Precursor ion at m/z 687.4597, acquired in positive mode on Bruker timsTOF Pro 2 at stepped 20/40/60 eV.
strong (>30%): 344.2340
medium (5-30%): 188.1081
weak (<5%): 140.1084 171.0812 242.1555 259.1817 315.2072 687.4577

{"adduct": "[2M+H]+", "neutral_mass": "343.2260", "formula": "C20H29N3O2", "fragments": "344.2340 C20H30N3O2+, 315.2072 C19H27N2O2+, 188.1081 C12H14NO+", "smiles": "c1cc2c(cc1C(=O)N1CC(C)(C)OC3(CNC3)C1)C(CN)CCC2"}
